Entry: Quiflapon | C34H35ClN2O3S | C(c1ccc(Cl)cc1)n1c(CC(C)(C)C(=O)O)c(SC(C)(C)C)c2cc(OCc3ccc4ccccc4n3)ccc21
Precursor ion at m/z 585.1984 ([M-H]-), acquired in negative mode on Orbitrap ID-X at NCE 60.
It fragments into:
89.0429 : 297 | 184.0766 : 215 | 216.0485 : 160 | 217.0564 : 383 | 231.0719 : 999 | 285.0013 : 383 | 298.0089 : 204 | 320.0474 : 231
340.0556 : 187 | 342.0711 : 591 | 353.0269 : 129 | 368.0502 : 115
